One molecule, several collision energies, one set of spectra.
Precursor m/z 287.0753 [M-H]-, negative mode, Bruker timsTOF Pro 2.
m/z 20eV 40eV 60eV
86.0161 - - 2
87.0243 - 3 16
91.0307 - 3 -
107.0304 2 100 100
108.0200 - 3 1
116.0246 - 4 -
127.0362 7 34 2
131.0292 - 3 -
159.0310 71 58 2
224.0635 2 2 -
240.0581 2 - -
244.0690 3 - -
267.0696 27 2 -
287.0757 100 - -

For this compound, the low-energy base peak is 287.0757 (C14H9F2N4O-) and the high-energy base peak is 107.0304 (C7H4F-).
1. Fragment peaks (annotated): 267.0696 C14H8FN4O-; 159.0310 C7H3N4O-; 127.0362 C7H5F2-; 107.0304 C7H4F-; 87.0243 C7H3-
2. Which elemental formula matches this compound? C14H10F2N4O
3. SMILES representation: C(=O)(Nc1ccc2nncn2c1)c1cc(C)c(F)cc1F
